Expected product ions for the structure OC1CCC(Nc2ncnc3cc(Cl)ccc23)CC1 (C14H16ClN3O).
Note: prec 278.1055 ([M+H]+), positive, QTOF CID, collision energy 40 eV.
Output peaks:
{"Mz": [81.0708, 163.0065, 180.0328],
 "relInt": [0.03, 0.23, 1.00]}
Ion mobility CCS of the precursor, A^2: 166.1
